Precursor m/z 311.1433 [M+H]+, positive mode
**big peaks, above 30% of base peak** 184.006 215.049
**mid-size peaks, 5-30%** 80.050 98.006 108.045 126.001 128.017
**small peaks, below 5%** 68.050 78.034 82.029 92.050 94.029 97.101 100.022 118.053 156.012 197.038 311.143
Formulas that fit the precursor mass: C8H22N8OS2 (+0.7 ppm), C15H22N2O3S (+2.9 ppm), C7H18F4N6O3 (-5.2 ppm); 35 CHNOPSFCl formulas within 10 ppm
From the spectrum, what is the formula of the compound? C15H22N2O3S
Annotated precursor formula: C15H23N2O3S+
Interpreted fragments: 215.049 C8H11N2O3S+; 184.006 C7H6NO3S+; 108.045 C6H6NO+
RDBE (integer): 6
Functional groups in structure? amide, sulfone, pyridine
Suggested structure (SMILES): CN(C(=O)c1ncccc1S(C)(=O)=O)C1CCCCCC1
What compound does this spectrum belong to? N-cycloheptyl-3-methanesulfonyl-N-methylpyridine-2-carboxamide
MS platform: Bruker timsTOF Pro 2
Which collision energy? stepped 20/40/60 eV
CCS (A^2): 167.3
